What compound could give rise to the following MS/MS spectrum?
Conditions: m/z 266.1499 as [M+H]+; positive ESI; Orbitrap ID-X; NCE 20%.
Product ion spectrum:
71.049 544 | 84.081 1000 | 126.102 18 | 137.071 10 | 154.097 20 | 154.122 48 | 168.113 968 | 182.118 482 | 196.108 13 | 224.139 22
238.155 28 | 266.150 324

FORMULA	C13H19N3O3
SMILES	C1(C(=O)N2CCCCC2c2noc(C)n2)CCCO1
